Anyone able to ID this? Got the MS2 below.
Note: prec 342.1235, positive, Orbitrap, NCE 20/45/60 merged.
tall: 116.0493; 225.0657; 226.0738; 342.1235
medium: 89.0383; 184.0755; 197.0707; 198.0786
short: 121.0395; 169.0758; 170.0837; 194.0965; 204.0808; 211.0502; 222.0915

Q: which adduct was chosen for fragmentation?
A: [M+H]+
Q: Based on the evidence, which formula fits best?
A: C21H15N3O2
Q: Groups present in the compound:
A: lactam, nitrile, benzene ring, pyridine
Q: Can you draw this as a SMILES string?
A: Cc1ccc2c(c1)N(Cc1ccc(C#N)cc1)C(=O)c1cccnc1O2
